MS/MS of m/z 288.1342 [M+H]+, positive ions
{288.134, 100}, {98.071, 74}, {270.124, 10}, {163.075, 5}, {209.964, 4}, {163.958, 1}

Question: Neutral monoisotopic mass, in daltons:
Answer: 287.1270
Question: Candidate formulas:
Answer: C15H17N3O3 (-0.2 ppm), C7H19ClFN7O2 (-1.2 ppm), C8H17N9OS (-2.6 ppm); 13 CHNOPSFCl formulas within 5 ppm
Question: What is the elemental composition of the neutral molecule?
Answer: C15H17N3O3
Question: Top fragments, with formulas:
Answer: 270.124 C15H16N3O2+, 163.075 C10H11O2+, 98.071 C4H8N3+
Question: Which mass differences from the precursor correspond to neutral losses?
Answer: H2O (water) to 270.124
Question: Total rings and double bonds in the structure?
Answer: 9
Question: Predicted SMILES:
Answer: COc1ccc2c(c1)CC(C(=O)Nc1cc(C)[nH]n1)CO2
Question: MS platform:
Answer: Orbitrap ID-X
Question: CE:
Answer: NCE 15%
